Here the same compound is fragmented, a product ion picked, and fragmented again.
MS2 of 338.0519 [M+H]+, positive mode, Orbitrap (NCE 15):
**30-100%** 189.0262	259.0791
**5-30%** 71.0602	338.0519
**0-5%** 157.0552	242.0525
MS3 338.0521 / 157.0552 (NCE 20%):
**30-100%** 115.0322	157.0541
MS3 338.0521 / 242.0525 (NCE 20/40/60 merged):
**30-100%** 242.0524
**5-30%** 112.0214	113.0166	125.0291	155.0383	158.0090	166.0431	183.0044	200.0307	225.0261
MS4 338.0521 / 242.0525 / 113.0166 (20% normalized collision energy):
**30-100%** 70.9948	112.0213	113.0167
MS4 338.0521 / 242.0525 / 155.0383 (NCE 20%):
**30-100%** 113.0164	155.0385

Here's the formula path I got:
C8H16N7O2S3+, minus C3H7N3O2S2 gives C5H9N4S+
C8H16N7O2S3+, minus H4N2O2S gives C8H12N5S2+, minus C4H7N3S gives C4H5N2S+
C8H16N7O2S3+, minus H4N2O2S gives C8H12N5S2+, minus C3H5NS gives C5H7N4S+
What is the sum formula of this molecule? C8H15N7O2S3
Any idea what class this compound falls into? Organoheterocyclic compounds > Azoles > Thiazoles
Propose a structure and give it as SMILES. N(=C(N)N)c1nc(CSCCC(N)=NS(N)(=O)=O)cs1
Compound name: famotidine
